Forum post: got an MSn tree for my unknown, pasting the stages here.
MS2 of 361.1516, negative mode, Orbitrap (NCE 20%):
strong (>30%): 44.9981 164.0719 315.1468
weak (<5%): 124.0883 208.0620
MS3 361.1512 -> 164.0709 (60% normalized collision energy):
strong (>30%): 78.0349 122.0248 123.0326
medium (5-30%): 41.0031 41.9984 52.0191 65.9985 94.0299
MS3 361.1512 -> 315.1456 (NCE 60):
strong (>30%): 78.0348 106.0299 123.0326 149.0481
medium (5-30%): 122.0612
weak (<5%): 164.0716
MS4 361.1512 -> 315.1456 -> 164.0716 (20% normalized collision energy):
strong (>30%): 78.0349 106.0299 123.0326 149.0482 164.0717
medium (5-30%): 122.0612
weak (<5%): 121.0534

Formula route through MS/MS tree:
C17H21N4O5- -(C8H11N3O3)-> C9H10NO2-
C17H21N4O5- -(CH2O2)-> C16H19N4O3- -(C7H9N3O)-> C9H10NO2-
{"adduct": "[M+HCOO]-", "formula": "C16H20N4O3", "smiles": "CCc1nn(C)cc1NC(=O)Nc1ccc2c(c1)OC(C)(C)O2"}
